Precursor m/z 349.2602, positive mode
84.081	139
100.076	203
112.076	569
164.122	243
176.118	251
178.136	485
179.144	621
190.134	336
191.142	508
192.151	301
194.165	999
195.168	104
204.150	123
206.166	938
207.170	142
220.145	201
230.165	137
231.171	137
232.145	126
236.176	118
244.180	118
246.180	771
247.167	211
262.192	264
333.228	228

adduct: [M+H]+
formula: C19H32N4O2
precursor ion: C19H33N4O2+
neutral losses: C4H9NO (morpholine) to 262.192
groups: alcohol; tertiary amine; morpholine; pyrrolidine; pyrimidine
smiles: CC(C)c1nc(N2CC(O)C(N3CCOCC3)C2)cc(C(C)(C)C)n1
name: rac-(3R,4R)-1-[6-tert-butyl-2-(propan-2-yl)pyrimidin-4-yl]-4-(morpholin-4-yl)pyrrolidin-3-ol
instrument: Bruker timsTOF Pro 2
collision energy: 60 eV
ccs: 195.4
